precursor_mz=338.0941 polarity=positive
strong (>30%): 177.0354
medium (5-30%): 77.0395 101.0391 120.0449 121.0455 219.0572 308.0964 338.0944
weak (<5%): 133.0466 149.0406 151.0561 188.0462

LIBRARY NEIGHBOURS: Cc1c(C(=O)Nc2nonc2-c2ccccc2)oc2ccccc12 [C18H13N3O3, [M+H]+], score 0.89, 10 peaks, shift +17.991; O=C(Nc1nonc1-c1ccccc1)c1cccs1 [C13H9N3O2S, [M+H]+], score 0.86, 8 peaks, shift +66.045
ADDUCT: [M+H]+
FORMULA: C18H12FN3O3
PRECURSOR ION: C18H13FN3O3+
FRAGMENTS: 177.0354 C10H6FO2+; 151.0561 C9H8FO+; 149.0406 C9H6FO+; 121.0455 C8H6F+; 101.0391 C8H5+
SMILES: Cc1c(C(=O)Nc2nonc2-c2ccccc2)oc2ccc(F)cc12
NAME: 5-fluoro-3-methyl-N-(4-phenyl-1,2,5-oxadiazol-3-yl)-1-benzofuran-2-carboxamide
INSTRUMENT: Bruker timsTOF Pro 2
COLLISION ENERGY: 20/40/60 eV combined
CCS: 174.6
